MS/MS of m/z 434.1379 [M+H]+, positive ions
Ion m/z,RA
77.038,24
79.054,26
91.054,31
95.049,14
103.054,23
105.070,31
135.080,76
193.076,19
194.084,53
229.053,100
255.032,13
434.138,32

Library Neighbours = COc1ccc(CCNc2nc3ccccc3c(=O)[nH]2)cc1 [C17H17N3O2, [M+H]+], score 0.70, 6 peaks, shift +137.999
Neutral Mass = 433.1306
Candidate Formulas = C23H20ClN5O2 (+0.2 ppm), C20H24Cl2F3N3 (+1.6 ppm), C15H18F3N7O5 (-3.5 ppm), C22H25Cl2N3O2 (-4.1 ppm), C18H28ClF4NS2 (+4.3 ppm); 104 CHNOPSFCl formulas within 5 ppm
Formula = C23H20ClN5O2
Rdbe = 16
Smiles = COc1ccc(C(C)NC(=O)c2nnn(-c3ccc(Cl)cc3)c2-c2cccnc2)cc1
Instrument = Orbitrap ID-X, MSn scans merged into one pseudo-MS2
Collision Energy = merged NCE 20/30/40/60
